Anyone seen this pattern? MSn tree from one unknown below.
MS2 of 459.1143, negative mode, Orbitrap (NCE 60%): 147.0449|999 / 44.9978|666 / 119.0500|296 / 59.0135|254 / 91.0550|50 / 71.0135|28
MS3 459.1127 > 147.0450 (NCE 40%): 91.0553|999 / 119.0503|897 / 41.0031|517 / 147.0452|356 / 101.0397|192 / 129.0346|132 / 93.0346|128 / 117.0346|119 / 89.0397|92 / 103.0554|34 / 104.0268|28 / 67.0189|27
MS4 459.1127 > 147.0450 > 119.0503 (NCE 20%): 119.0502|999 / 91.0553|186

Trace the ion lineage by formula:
C19H23O13- -(C10H16O11)-> C9H7O2- -(CO)-> C8H7O-
What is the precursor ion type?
[M+HCOO]-
Which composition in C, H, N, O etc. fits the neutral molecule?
C18H22O11
SMILES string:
CC(=O)OCC1=CC2OC(=O)C3=COC(OC4OC(CO)C(O)C(O)C4O)C1C32
Any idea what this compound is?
Asperuloside
